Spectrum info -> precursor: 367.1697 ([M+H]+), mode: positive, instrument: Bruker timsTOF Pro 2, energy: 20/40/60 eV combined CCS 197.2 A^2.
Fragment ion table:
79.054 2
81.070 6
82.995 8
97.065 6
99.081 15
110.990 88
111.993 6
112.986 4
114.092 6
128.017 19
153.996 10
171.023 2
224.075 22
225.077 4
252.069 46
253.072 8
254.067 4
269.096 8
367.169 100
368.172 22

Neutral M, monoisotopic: 366.1613
Formula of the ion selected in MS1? C18H27N2O4S+
Fragment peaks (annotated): 269.096 C12H17N2O3S+, 252.069 C12H14NO3S+, 224.075 C11H14NO2S+, 153.996 C6H4NO2S+, 128.017 C5H6NOS+, 110.990 C5H3OS+, 99.081 C6H11O+, 82.995 C4H3S+
Which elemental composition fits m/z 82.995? C4H3S+
Q: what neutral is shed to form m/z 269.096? C6H10O
Neutral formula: C18H26N2O4S
RDBE: 7
Anyone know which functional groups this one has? amide; thiophene
Annotation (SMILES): CC(NC(=O)c1ccc(C(=O)NC(C)C2CCCO2)s1)C1CCCO1
Compound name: N2,N5-bis[1-(oxolan-2-yl)ethyl]thiophene-2,5-dicarboxamide
